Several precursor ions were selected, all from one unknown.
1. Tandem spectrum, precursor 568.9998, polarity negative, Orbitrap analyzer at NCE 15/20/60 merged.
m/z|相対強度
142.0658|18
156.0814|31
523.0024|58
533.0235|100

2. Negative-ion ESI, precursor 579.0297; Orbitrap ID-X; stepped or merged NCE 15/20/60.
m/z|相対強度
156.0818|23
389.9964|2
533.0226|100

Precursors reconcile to 534.0304 from 568.9998 as [M+Cl]-; 534.0315 from 579.0297 as [M+HCOO]-.
- Neutral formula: C25H18Cl3FN2O4
- MS2 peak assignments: from the [M+Cl]- precursor, 533.0235 C25H17Cl3FN2O4-, 156.0814 C11H10N-, 142.0658 C10H8N-
- What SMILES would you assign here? Cc1cn(C(=O)c2c(-c3c(Cl)cc(Cl)cc3Cl)noc2C(C)(C)F)c2cccc(C=CC(=O)O)c12
- What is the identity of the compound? Safusidenib
